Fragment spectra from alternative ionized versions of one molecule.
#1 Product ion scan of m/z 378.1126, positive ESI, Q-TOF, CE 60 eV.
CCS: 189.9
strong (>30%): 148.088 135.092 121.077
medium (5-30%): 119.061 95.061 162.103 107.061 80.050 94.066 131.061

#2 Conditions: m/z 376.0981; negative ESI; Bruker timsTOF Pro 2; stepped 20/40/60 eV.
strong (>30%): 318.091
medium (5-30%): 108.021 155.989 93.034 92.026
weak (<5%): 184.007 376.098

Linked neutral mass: 377.1053 from 378.1126 as [M+H]+, 377.1054 from 376.0981 as [M-H]-
FORMULA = C17H19N3O5S
FRAGMENTS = from the [M-H]- precursor, 318.091 C15H16N3O3S-, 93.034 C6H5O-
SMILES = Cn1nccc1C1=CCN(S(=O)(=O)c2ccc(OCC(=O)O)cc2)CC1
